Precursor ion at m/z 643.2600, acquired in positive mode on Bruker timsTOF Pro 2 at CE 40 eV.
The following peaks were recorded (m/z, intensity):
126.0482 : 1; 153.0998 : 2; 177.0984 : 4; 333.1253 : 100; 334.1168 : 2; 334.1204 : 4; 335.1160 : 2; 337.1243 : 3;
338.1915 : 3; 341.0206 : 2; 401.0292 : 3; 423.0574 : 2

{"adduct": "[2M+Na]+", "neutral_mass": "310.1351", "formula": "C15H22N2O3S", "smiles": "Cc1ccc(S(=O)(=O)CCC(=O)N2CCC(CN)C2)cc1", "name": "1-[3-(aminomethyl)pyrrolidin-1-yl]-3-(4-methylbenzenesulfonyl)propan-1-one"}
